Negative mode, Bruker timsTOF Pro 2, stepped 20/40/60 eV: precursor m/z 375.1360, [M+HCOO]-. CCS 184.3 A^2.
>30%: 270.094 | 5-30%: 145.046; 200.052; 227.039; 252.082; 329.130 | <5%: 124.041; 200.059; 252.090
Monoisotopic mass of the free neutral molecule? 330.1380. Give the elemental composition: C18H19FN2O3. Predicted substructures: amide, alcohol, benzene ring, piperidine, aryl fluoride. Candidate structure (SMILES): NC(=O)CC1(O)CCCN(C(=O)c2ccc(F)c3ccccc23)C1. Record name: 2-[1-(4-fluoronaphthalene-1-carbonyl)-3-hydroxypiperidin-3-yl]acetamide.
